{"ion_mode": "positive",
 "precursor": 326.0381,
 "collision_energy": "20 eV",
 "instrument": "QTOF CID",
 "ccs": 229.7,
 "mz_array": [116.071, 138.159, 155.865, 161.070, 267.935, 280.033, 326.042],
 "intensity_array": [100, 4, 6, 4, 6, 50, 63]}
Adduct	[M+H]+
Neutral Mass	325.0314
Formula	C14H16BrNO3
Rdbe	7
Groups	carboxylic acid, amide, benzene ring, pyrrolidine, aryl bromide
Smiles	O=C(O)C1CCCN1C(=O)CCc1cccc(Br)c1
Name	(2R)-1-[3-(3-bromophenyl)propanoyl]pyrrolidine-2-carboxylic acid
